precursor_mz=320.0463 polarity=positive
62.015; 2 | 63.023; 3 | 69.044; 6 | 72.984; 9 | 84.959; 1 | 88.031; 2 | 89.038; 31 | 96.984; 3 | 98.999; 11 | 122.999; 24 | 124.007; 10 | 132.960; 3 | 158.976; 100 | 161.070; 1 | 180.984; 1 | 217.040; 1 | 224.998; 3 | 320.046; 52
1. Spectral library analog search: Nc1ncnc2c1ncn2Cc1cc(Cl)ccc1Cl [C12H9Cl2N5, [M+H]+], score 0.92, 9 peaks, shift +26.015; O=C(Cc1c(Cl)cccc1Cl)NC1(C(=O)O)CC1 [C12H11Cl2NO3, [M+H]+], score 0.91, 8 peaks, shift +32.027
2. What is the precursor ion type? [M+H]+
3. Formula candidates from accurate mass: C14H11Cl2N5 (-0.4 ppm), C8H12ClF2N3O6 (+2.4 ppm), C12H6F5N3O2 (+3.2 ppm), C10H12ClFN5O2P (-3.4 ppm); 40 CHNOPSFCl formulas within 5 ppm
4. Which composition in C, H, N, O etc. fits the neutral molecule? C14H11Cl2N5
5. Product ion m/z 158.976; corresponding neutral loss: C7H7N5
6. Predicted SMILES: Clc1ccc(CNc2cc(-n3ccnc3)ncn2)c(Cl)c1
7. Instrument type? Orbitrap ID-X, MSn scans merged into one pseudo-MS2
8. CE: merged NCE 20/40/45/60
